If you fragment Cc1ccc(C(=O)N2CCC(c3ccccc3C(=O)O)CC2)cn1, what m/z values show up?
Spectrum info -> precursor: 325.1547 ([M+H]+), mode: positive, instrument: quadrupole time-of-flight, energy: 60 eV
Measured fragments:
{"MZ": [77.040,78.035,92.051,94.066,115.055,120.045,122.061,128.063], "h": [0.07,0.10,0.56,0.97,0.14,0.15,1.00,0.20], "label": ["C6H5+","C5H4N+","C6H6N+","C6H8N+","C9H7+","C7H6NO+","C7H8NO+","C10H8+"]}
CCS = 183.8
